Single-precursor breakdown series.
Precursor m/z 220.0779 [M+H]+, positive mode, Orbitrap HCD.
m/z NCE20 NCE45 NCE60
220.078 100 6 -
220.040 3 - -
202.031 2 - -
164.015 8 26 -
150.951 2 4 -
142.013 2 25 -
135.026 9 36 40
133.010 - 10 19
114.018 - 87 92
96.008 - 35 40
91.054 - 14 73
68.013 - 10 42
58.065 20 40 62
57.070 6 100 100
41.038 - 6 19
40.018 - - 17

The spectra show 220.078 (C9H12F2NO3+) as the strongest signal at low energy, with 57.070 (C4H9+) taking its place at high energy.
Fragment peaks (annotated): 57.070 C4H9+, 41.038 C3H5+. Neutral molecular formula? C9H11F2NO3. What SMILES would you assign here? FC(F)c1nc(C(C)(C)C)oc1C(=O)O.
